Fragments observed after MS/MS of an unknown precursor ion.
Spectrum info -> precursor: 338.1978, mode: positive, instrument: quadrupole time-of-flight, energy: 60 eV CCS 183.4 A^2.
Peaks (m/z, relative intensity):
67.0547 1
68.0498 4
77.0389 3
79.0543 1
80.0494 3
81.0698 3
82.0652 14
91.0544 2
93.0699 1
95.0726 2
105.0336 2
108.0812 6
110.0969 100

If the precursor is [M+H]+, then M = 338.1978 - 1.0073 = 337.1905 Da.
23 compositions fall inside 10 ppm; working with C19H23N5O (+0.8 ppm; RDBE 11).
Interpretation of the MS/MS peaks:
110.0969 C7H12N+, loss of C12H12N4O
108.0812 C7H10N+, loss of C12H14N4O
82.0652 C5H8N+, loss of C14H16N4O
68.0498 C4H6N+, loss of C15H18N4O
Taken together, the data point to Cc1cnn(CC2CCCN2C(C)c2nnc(-c3ccccc3)o2)c1 (C19H23N5O).
